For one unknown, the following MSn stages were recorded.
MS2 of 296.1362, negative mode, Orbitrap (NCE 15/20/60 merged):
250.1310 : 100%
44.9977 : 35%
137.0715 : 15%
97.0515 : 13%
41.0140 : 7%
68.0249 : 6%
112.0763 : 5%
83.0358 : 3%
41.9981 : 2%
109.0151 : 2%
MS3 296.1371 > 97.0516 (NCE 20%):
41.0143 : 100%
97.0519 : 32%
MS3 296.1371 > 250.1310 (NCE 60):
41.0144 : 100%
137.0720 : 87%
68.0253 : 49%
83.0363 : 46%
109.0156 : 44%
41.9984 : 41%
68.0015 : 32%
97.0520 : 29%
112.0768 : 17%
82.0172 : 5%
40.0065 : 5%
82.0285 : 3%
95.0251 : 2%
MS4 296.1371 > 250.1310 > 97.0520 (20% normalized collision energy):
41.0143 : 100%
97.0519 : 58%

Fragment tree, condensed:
C12H18N5O4- -(C9H13NO4)-> C3H5N4-
C12H18N5O4- -(CH2O2)-> C11H16N5O2- -(C8H11NO2)-> C3H5N4-
How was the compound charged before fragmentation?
[M+HCOO]-
Formula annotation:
C11H17N5O2
Which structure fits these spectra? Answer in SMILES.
CNC(=O)Cn1cnc(NC(=O)CCC2CC2)n1
